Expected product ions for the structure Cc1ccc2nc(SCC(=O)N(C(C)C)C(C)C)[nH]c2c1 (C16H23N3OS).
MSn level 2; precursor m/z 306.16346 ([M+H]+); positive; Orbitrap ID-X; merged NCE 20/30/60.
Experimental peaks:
Dominant (> 30 %) at m/z 177.04815, 205.04320, 306.16373.
Intermediate (5–30 %) at m/z 58.06511, 100.11197, 102.12759, 133.07592, 163.03249.
Minor (≤ 5 %) at m/z 57.06985.
